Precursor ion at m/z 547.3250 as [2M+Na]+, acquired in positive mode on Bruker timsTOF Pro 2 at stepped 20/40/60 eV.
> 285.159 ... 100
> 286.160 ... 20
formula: C15H22N2O2
